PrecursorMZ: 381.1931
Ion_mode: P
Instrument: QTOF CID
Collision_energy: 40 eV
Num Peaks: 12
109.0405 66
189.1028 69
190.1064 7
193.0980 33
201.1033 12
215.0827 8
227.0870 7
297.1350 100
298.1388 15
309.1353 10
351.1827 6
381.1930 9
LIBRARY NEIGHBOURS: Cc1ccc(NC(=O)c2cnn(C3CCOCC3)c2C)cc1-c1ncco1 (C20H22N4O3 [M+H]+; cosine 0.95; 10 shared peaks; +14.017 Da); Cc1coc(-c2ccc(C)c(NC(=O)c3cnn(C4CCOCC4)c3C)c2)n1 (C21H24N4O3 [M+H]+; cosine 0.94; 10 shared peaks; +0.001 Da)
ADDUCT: [M+H]+
CANDIDATE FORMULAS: C21H24N4O3 (+2.6 ppm), C16H30FN2O5P (-4.8 ppm), C15H29FN4O4S (-9.3 ppm), C17H20N10O (+9.6 ppm); 66 CHNOPSFCl formulas within 10 ppm
FORMULA: C21H24N4O3
FRAGMENTS: 351.1827 C20H23N4O2+, 309.1353 C17H17N4O2+, 297.1350 C16H17N4O2+, 215.0827 C12H11N2O2+, 193.0980 C10H13N2O2+, 189.1028 C11H13N2O+, 109.0405 C5H5N2O+
NEUTRAL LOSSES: CH2O (formaldehyde) to 351.1827
RDBE: 12
SMILES: Cc1nc(-c2cccc(NC(=O)c3cnn(C4CCOCC4)c3C)c2)oc1C
NAME: N-[3-(4,5-dimethyl-1,3-oxazol-2-yl)phenyl]-5-methyl-1-(oxan-4-yl)-1H-pyrazole-4-carboxamide
